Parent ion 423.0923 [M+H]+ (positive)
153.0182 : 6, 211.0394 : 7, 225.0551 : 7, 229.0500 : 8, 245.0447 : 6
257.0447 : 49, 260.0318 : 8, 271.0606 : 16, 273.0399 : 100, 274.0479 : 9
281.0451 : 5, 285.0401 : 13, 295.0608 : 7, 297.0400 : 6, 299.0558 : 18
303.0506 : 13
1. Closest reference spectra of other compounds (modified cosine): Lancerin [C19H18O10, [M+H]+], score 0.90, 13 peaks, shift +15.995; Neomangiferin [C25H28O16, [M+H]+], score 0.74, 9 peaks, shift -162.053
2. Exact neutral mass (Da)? 422.0849
3. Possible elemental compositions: C19H18O11 (+0.3 ppm), C22H21Cl2FO3 (-0.4 ppm), C20H14N4O7 (-2.9 ppm); 137 CHNOPSFCl formulas within 5 ppm
4. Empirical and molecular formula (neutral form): C19H18O11
5. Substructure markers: 153.0182 = flavonoid A-ring RDA ion (1,3A+)
6. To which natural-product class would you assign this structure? Shikimates and Phenylpropanoids > Xanthones
7. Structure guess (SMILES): O=c1c2cc(O)c(O)cc2oc2cc(O)c(C3OC(CO)C(O)C(O)C3O)c(O)c12
8. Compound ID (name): Mangiferin
9. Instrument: Orbitrap ID-X
10. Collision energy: 60% (normalized)
